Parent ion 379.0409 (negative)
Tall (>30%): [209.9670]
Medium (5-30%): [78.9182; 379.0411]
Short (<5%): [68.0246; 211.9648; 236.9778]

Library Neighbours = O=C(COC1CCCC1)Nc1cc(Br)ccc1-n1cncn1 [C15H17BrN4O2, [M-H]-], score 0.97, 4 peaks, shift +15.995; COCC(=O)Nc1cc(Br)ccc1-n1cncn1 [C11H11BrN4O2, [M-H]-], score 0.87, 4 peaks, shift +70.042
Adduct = [M-H]-
Formula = C15H17BrN4O3
Precursor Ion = C15H16BrN4O3-
Smiles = COC(C(=O)Nc1cc(Br)ccc1-n1cncn1)C1CCOC1
Name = N-[5-bromo-2-(1H-1,2,4-triazol-1-yl)phenyl]-2-methoxy-2-(oxolan-3-yl)acetamide
Instrument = Bruker timsTOF Pro 2
Collision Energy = 40 eV
Ccs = 190.9
